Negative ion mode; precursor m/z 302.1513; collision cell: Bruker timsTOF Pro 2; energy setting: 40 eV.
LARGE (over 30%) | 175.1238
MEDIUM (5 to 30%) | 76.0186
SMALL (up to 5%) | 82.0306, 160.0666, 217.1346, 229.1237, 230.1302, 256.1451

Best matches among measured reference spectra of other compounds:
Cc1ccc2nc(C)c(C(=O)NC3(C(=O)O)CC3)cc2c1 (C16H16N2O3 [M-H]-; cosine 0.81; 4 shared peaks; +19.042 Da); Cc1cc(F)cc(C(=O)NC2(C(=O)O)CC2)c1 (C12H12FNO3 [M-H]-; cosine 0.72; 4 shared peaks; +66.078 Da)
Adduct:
[M-H]-
Which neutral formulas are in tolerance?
C16H21N3O3 (+0.9 ppm), C13H25ClF3NO (+3.0 ppm), C9H18FN9O2 (+6.0 ppm); 20 CHNOPSFCl formulas within 10 ppm
Write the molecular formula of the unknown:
C16H21N3O3
MS2 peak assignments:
256.1451 C15H18N3O-, 175.1238 C11H15N2-, 76.0186 C5H2N-
Annotated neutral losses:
CH2O2 (formic acid (or H2O + CO)) to 256.1451
Count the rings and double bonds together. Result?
8
What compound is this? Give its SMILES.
O=C(NC1(C(=O)O)CC1)c1ccc(N2CCCCCC2)nc1
Substance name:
1-[6-(azepan-1-yl)pyridine-3-amido]cyclopropane-1-carboxylic acid
